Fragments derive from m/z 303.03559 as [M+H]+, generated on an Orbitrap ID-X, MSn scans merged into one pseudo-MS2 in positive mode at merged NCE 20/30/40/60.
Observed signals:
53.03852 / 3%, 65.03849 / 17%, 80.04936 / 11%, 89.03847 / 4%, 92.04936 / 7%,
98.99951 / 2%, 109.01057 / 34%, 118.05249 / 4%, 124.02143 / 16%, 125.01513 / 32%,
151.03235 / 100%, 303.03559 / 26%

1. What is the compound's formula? C15H11ClN2OS
2. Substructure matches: amide, benzene ring, thiazole, aryl chloride
3. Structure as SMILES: O=C(Cc1ccccc1Cl)Nc1nc2ccccc2s1
